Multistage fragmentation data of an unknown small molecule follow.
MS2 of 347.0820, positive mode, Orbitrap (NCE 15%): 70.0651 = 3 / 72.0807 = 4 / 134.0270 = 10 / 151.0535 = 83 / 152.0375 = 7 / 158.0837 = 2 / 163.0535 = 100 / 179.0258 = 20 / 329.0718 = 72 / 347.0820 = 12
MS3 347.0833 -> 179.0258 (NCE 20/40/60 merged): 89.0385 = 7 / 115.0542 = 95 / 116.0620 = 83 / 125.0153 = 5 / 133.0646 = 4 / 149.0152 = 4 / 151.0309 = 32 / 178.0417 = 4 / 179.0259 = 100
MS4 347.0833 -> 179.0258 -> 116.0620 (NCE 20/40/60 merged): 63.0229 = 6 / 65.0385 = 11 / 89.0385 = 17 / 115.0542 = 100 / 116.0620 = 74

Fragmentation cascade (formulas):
C14H20ClN2O4S+ -(C4H12N2O3S)-> C10H8ClO+ -(CClO)-> C9H8+
adduct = [M+H]+
formula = C14H19ClN2O4S
smiles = C(c1ccc(Cl)cc1)C(CNS(=O)(=O)N1CCCC1)C(=O)O
name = 2-[(4-chlorophenyl)methyl]-3-[(pyrrolidine-1-sulfonyl)amino]propanoic acid
